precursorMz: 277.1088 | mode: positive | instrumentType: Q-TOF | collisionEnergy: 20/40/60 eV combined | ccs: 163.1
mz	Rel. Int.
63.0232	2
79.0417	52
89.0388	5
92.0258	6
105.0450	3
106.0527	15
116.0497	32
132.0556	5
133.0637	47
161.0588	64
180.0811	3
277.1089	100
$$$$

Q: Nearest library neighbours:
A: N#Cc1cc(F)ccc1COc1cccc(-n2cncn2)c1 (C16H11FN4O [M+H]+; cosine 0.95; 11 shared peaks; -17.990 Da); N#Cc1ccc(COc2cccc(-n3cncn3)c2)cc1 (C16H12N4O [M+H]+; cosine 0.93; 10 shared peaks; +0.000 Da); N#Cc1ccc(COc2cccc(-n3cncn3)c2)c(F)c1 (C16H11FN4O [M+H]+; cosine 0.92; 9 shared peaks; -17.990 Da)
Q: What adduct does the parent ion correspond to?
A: [M+H]+
Q: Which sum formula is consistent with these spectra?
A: C16H12N4O
Q: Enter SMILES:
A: c1ccc(C#N)c(COc2cccc(-n3cncn3)c2)c1
